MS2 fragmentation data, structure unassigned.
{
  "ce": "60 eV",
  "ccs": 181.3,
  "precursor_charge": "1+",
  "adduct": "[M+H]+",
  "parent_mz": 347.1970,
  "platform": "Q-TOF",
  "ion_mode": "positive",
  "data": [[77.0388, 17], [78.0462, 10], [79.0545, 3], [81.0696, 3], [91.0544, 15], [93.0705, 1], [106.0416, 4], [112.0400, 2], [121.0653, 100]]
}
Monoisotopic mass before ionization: 346.1893. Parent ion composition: C19H27N2O4+. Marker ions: 121.0653 = methoxybenzyl, 91.0544 = benzyl/tropylium, 77.0388 = phenyl. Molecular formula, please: C19H26N2O4. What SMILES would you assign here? C(=O)(NCCC1CCCO1)C1CC(=O)N(Cc2ccc(OC)cc2)C1. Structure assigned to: 1-[(4-methoxyphenyl)methyl]-5-oxo-N-[2-(oxolan-2-yl)ethyl]pyrrolidine-3-carboxamide.
